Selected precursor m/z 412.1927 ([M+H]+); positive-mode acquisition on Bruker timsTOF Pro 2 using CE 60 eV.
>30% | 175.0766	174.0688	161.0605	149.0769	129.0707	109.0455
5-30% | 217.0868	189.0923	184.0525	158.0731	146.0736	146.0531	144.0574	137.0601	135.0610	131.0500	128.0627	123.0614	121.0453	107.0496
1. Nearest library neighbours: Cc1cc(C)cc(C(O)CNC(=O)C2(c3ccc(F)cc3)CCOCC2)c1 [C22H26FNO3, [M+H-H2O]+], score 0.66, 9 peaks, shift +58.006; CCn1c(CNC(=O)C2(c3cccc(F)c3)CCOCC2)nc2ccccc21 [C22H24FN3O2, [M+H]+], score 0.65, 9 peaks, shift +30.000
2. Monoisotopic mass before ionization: 411.1846
3. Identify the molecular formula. C24H26FNO4
4. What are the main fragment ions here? 149.0769 C10H10F+; 146.0531 C10H7F+; 135.0610 C9H8F+; 109.0455 C7H6F+; 107.0496 C7H7O+
5. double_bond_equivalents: 12
6. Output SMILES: COc1ccc2c(c1)C1(CCO2)CC1C(=O)NC1(c2cccc(F)c2)CCOCC1
